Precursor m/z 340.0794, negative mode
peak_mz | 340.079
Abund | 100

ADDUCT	[M-H]-
NEUTRAL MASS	341.0868
FORMULA	C14H19N3O3S2
INSTRUMENT	Orbitrap ID-X
COLLISION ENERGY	NCE 20%
